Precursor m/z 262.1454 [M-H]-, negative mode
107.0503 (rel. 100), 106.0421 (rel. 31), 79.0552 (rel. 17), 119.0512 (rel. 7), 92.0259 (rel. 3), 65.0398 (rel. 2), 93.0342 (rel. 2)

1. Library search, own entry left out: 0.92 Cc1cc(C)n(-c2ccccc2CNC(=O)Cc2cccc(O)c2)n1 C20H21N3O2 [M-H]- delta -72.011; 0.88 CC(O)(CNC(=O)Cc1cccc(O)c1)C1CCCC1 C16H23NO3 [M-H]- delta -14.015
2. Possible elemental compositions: C15H21NO3 (+2.0 ppm), C10H22ClN5O (+5.3 ppm), C9H22N5O2P (+5.9 ppm); 8 CHNOPSFCl formulas within 10 ppm
3. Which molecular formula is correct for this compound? C15H21NO3
4. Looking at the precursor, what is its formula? C15H20NO3-
5. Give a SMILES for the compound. C(CNC(=O)CC1CCOCC1)c1cccc(O)c1
6. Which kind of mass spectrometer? Bruker timsTOF Pro 2
7. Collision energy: 60 eV
8. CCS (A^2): 161.6
